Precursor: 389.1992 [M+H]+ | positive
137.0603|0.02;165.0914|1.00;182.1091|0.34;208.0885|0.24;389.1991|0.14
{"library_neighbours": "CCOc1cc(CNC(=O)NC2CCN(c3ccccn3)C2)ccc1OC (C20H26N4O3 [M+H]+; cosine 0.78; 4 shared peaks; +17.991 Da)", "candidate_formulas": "C15H29ClN8S (-1.3 ppm), C20H25FN4O3 (+2.2 ppm), C11H30FN8O2PS (-3.8 ppm); 88 CHNOPSFCl formulas within 10 ppm", "formula": "C20H25FN4O3", "rdbe": "10", "groups": "methoxy; urea; benzene ring; pyridine; pyrrolidine; aryl fluoride", "smiles": "CCOc1cc(CNC(=O)NC2CCN(c3ncccc3F)C2)ccc1OC", "instrument": "Bruker timsTOF Pro 2", "collision_energy": "20 eV", "ccs": "186.0"}
